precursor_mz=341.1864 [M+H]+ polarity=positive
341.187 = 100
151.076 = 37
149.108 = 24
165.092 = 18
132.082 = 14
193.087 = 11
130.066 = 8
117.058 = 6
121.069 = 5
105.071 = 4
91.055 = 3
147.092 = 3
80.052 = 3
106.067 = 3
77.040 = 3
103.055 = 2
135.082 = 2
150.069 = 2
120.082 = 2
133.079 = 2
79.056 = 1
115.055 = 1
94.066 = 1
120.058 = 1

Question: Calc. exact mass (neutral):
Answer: 340.1787
Question: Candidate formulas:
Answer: C13H24N8OS (-0.7 ppm), C11H26FN6O3P (+0.9 ppm), C20H24N2O3 (+1.3 ppm), C17H31ClF2S (-3.5 ppm), C17H28N2O3S (-8.6 ppm); 42 CHNOPSFCl formulas within 10 ppm
Question: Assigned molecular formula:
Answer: C20H24N2O3
Question: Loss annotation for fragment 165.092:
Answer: C10H12N2O
Question: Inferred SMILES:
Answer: COc1cc(CCC(=O)N2CCCC2c2cccnc2)cc(OC)c1
Question: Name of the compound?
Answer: 3-(3,5-dimethoxyphenyl)-1-[2-(pyridin-3-yl)pyrrolidin-1-yl]propan-1-one
Question: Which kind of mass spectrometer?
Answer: Bruker timsTOF Pro 2
Question: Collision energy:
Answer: stepped 20/40/60 eV
Question: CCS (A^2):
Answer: 176.6
